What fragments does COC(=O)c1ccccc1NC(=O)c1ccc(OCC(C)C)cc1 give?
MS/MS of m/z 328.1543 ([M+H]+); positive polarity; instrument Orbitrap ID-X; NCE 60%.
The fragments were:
121.0280	1.000 = C7H5O2+
111.0436	0.062
57.0696	0.057 = C4H9+
65.0382	0.046 = C5H5+
